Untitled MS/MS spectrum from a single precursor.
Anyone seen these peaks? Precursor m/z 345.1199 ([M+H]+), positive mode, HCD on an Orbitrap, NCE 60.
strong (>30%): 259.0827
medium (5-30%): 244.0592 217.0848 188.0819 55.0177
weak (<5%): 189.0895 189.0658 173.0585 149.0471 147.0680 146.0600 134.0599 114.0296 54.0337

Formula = C16H16N4O5
Rdbe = 11
Smiles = COC(=O)CCn1nc2c(=O)n(-c3ccc(OC)cc3)ccn2c1=O
